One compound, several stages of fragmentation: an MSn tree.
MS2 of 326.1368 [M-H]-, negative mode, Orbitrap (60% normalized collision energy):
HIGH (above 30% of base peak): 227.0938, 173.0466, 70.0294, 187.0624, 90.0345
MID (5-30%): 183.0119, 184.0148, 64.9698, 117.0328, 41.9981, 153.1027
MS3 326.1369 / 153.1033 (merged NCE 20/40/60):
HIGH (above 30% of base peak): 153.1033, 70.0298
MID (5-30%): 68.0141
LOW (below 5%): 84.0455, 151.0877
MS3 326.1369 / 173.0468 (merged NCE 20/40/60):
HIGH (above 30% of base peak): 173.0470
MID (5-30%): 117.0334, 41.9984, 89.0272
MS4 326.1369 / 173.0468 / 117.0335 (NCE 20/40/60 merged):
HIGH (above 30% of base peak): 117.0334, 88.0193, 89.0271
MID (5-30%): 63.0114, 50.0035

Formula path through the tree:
C15H16N7O2-, minus C7H3N5O gives C8H13N2O-
C15H16N7O2-, minus C7H11N3O gives C8H5N4O-, minus C2H2NO gives C6H3N3-
Composition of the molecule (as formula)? C15H17N7O2
Annotation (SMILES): c1cc2n[nH]nc2cc1C(=O)N1CCCC(n2cc(CO)nn2)C1
